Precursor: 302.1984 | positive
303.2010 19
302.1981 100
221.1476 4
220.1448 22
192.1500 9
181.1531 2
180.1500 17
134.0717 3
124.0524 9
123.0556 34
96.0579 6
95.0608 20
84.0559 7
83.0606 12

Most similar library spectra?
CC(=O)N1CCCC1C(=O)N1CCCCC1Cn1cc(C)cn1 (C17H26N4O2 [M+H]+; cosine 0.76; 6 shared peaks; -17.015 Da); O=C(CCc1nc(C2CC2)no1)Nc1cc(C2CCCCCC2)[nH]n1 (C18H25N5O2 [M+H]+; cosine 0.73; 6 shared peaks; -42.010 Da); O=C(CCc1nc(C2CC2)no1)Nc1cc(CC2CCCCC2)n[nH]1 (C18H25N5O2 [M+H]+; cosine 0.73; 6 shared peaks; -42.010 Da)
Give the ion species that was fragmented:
[M+H]+
Deduce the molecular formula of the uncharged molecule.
C16H23N5O
Precursor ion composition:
C16H24N5O+
Structural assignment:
c1(C)nccn1CC(=O)Nc1cc(C2CCCCCC2)[nH]n1
Instrument:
Bruker timsTOF Pro 2
Energy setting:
20/40/60 eV combined
CCS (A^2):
183.3
